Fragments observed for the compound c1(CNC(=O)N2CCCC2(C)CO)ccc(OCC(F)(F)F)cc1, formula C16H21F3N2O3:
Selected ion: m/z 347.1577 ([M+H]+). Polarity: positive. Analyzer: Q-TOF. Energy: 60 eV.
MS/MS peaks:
abundant, >30%: 189.053 [C9H8F3O+] 107.049 [C7H7O+]. less abundant, 5-30%: 98.097 [C6H12N+] 78.047 [C6H6+] 81.070 [C6H9+] 99.081 [C6H11O+] 77.038 [C6H5+] 116.107 [C6H14NO+].
CCS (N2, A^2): 186.3
